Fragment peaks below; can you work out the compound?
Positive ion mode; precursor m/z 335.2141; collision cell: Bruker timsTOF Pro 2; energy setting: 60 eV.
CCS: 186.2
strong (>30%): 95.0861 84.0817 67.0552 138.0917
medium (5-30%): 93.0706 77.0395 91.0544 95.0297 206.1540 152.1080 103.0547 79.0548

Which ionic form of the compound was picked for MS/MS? [M+H]+
So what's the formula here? C19H27FN2O2
List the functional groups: amide; primary amine; benzene ring; pyrrolidine; aryl fluoride
Which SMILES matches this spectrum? NCC1CCC(C(=O)N2CCCC2COc2ccc(F)cc2)CC1
